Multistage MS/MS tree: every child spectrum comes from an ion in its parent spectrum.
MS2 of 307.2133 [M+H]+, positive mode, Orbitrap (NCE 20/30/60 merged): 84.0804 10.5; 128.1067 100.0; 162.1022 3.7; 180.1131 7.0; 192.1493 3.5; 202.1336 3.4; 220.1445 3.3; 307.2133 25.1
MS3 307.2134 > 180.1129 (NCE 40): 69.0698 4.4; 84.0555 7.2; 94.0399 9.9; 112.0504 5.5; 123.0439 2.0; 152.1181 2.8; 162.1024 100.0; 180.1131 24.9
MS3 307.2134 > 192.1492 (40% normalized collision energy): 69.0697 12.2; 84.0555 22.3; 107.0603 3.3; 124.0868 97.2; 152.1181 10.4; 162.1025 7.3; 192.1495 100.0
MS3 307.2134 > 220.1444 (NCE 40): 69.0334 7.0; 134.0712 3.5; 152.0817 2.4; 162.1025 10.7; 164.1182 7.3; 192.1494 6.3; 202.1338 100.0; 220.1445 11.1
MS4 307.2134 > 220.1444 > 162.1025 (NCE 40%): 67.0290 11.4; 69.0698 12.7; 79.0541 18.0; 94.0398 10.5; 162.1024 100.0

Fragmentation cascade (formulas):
C16H27N4O2+ -(C7H13NO)-> C9H14N3O+
C16H27N4O2+ -(C5H9NO2)-> C11H18N3+
C16H27N4O2+ -(C4H9NO)-> C12H18N3O+ -(C3H6O)-> C9H12N3+
formula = C16H26N4O2
smiles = O=C(Nc1cc(C2CCCC2)[nH]n1)C(C)(C)N1CCOCC1
